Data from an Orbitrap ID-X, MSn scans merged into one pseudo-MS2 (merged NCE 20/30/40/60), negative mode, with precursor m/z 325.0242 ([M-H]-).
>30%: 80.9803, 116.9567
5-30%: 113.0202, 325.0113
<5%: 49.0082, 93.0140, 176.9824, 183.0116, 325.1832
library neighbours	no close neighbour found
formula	C14H15ClN2OS2
precursor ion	C14H14ClN2OS2-
fragments	116.9567 C4H2ClS-, 80.9803 C4HS-, 49.0082 C4H-
smiles	O=C(NC1CCN(Cc2ccsc2)C1)c1ccc(Cl)s1
